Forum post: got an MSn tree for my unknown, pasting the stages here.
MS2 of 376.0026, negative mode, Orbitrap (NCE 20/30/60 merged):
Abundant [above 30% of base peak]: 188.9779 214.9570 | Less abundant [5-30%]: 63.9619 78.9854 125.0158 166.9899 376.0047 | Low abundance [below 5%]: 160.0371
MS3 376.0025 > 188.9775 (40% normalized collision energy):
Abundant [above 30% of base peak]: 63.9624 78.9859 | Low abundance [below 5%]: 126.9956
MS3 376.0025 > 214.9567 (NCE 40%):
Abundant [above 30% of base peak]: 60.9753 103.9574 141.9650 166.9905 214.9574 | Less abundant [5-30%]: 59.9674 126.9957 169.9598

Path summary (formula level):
C15H10ClF3NO3S- -(C8H4F3NO)-> C7H6ClO2S-
C15H10ClF3NO3S- -(C7H6F3N)-> C8H4ClO3S-
- By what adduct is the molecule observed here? [M-H]-
- what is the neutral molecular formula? C15H11ClF3NO3S
- What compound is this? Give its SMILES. O=C(CS(=O)(=O)c1ccc(Cl)cc1)Nc1ccc(C(F)(F)F)cc1
